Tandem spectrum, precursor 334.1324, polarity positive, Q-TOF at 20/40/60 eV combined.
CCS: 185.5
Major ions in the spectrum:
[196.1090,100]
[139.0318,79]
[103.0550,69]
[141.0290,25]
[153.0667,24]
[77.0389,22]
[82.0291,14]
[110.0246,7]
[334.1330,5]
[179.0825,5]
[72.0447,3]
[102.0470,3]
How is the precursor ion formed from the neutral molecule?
[M+H]+
Best-fit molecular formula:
C17H20ClN3O2
Present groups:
amide, tertiary amine, benzene ring, piperazine, aryl chloride
In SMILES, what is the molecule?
c1(C(C)N2CCN(C(=O)c3cc(C)no3)CC2)cccc(Cl)c1
What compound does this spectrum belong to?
1-[1-(3-chlorophenyl)ethyl]-4-(3-methyl-1,2-oxazole-5-carbonyl)piperazine
